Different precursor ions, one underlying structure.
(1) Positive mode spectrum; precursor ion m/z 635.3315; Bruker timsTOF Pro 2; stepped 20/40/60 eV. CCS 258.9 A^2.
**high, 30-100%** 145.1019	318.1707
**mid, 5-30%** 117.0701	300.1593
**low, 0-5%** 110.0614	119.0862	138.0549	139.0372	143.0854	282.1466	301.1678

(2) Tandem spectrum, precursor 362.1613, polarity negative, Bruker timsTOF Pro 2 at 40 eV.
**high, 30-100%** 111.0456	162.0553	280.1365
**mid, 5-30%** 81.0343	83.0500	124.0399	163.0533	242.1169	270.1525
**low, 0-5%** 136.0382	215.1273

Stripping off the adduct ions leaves 317.1621 from 635.3315 as [2M+H]+; 317.1631 from 362.1613 as [M+HCOO]-.
formula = C18H23NO4
fragments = from the [M+HCOO]- precursor, 280.1365 C18H18NO2-, 242.1169 C15H16NO2-, 162.0553 C9H8NO2-, 111.0456 C6H7O2-, 81.0343 C5H5O-
smiles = C1=C(C(=O)NC2CC(C)(c3ccccc3)C2)CC(O)C(O)C1O
